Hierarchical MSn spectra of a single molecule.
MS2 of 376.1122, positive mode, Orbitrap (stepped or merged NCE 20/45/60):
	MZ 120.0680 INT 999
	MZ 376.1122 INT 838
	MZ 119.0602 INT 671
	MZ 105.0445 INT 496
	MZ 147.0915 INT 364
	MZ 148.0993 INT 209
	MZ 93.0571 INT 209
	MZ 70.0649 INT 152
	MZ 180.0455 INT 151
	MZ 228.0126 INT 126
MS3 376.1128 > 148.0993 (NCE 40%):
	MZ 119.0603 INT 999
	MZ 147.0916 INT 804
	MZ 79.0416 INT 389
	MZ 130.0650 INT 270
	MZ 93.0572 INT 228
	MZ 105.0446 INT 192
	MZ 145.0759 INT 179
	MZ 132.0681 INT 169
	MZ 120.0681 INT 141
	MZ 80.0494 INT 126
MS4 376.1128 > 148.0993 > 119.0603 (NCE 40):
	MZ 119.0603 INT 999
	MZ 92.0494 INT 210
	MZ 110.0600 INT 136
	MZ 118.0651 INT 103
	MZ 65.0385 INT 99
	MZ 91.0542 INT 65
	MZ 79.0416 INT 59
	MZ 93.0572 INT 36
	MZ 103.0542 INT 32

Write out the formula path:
C18H19FN3O3S+ -(C9H7FNO3S)-> C9H12N2+ -(C2H5)-> C7H7N2+
Which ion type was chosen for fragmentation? [M+H]+
Formula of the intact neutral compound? C18H18FN3O3S
Propose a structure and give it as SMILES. O=C1CCc2cc(S(=O)(=O)N3CCCC3c3cccnc3)c(F)cc2N1
